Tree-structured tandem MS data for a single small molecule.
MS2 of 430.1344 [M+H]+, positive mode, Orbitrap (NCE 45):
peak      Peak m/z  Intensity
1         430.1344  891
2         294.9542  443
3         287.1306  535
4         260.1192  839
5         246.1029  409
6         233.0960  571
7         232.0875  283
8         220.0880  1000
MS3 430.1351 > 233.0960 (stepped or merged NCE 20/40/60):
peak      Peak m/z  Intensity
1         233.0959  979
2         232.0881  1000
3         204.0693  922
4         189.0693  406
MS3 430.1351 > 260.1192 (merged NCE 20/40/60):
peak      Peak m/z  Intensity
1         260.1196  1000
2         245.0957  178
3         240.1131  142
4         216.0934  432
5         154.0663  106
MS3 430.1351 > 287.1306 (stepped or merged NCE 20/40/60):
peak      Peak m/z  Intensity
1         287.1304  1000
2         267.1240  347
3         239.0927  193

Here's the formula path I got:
C20H21FN5O3S+ -(C6H6N2O2S)-> C14H15FN3O+
C20H21FN5O3S+ -(C5H5NO2S)-> C15H16FN4O+
Question: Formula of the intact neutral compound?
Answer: C20H20FN5O3S
Question: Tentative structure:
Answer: O=S(=O)(c1cccnc1)N1CCN(c2ncnc(-c3ccc(OC)cc3)c2F)CC1
